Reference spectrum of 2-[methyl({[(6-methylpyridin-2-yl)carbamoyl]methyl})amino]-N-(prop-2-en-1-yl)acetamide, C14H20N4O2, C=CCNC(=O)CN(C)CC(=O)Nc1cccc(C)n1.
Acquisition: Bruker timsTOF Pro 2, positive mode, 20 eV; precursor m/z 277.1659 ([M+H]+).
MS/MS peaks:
149.0716: 100 = C8H9N2O+ | 141.1029: 93 = C7H13N2O+ | 277.1658: 28 = C14H21N4O2+ | 192.1133: 20 = C10H14N3O+ | 109.0764: 15 = C6H9N2+ | 70.0654: 9 = C4H8N+
CCS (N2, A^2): 165.8
